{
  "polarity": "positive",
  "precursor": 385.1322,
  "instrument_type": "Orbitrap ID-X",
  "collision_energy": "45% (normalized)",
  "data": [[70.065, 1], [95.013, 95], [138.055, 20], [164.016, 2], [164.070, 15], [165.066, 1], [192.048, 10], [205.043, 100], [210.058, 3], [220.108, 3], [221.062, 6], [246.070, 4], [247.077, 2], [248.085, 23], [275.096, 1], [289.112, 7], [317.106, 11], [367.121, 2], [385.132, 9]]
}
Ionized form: [M+H]+
Annotation, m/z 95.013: C5H3O2+
Identify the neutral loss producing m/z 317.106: C4H4O
MolecularFormula: C19H20N4O3S
Best-matching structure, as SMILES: Cn1c(N2CCN(C(=O)c3ccco3)CC2)nc2sc3c(c2c1=O)CCC3
